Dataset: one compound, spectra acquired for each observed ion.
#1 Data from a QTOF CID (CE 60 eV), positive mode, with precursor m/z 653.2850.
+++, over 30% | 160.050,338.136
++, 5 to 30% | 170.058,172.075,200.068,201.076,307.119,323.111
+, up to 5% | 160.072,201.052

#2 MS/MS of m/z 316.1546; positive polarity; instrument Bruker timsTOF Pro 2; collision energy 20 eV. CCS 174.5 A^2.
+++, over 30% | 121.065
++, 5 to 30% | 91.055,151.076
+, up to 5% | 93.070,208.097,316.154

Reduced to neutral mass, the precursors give 315.1479 from 653.2850 as [2M+Na]+; 315.1473 from 316.1546 as [M+H]+.
Which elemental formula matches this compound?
C18H21NO4
Which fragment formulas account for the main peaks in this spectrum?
from the [2M+Na]+ precursor, 338.136 C18H21NNaO4+; 201.052 C10H10NaO3+; 200.068 C10H11NNaO2+; 170.058 C9H9NNaO+; 160.050 C8H9NaO2+
In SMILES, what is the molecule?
c1c(C)ccc(OCC(=O)NCc2ccccc2OC)c1OC
